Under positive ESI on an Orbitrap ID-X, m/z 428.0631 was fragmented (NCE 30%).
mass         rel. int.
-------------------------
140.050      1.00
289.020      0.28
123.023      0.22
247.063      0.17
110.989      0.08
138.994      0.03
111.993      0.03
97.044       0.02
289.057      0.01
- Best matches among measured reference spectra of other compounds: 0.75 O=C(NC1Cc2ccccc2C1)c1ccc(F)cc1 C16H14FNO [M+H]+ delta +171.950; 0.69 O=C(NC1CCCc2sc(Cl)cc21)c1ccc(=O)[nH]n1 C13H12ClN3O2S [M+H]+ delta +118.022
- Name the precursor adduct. [M+H]+
- Which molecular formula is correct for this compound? C21H15ClFN3O2S
- Proposed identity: 3-chloro-N-[4-({[(2-fluorobenzoyl)amino]carbothioyl}amino)phenyl]benzamide
- Molecular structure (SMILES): O=C(Nc1ccc(NC(=S)NC(=O)c2ccccc2F)cc1)c1cccc(Cl)c1
